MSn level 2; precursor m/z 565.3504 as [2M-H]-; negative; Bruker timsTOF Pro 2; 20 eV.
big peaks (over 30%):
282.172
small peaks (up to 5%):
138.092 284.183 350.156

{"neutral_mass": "283.1784", "formula": "C15H25NO4", "fragments": "282.172 C15H24NO4-", "smiles": "C1(CCOC)(C(=O)N2CCC(C(=O)O)CC2)CCCC1"}
